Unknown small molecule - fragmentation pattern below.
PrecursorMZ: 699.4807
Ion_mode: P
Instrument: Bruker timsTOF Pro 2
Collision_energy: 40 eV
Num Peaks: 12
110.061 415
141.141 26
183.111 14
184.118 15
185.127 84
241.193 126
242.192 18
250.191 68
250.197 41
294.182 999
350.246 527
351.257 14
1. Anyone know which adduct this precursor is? [2M+H]+
2. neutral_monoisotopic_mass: 349.2365
3. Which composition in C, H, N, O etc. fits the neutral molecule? C19H31N3O3
4. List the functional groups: secondary amine, carbamate
5. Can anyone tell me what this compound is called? tert-butyl 7-{[(3,5-dimethyl-1,2-oxazol-4-yl)methyl]amino}-2-azaspiro[3.5]nonane-2-carboxylate
6. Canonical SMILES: Cc1noc(C)c1CNC1CCC2(CC1)CN(C(=O)OC(C)(C)C)C2
